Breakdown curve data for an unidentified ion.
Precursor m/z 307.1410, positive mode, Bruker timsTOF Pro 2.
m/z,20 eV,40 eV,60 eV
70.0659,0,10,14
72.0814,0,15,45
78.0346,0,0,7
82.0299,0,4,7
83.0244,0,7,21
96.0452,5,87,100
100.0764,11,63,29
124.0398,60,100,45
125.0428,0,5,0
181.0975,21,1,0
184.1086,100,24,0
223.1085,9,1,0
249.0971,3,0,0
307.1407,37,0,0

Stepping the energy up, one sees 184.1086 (C8H14N3O2+) lose its lead to 96.0452 (C5H6NO+).
{"adduct": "[M+H]+", "fragments": "184.1086 C8H14N3O2+; 181.0975 C9H13N2O2+; 124.0398 C6H6NO2+; 100.0764 C5H10NO+; 96.0452 C5H6NO+; 83.0244 C3H3N2O+; 72.0814 C4H10N+; 70.0659 C4H8N+", "formula": "C14H18N4O4", "smiles": "Cc1noc(C2CN(C(=O)Cc3cc(C)on3)CC(C)O2)n1"}
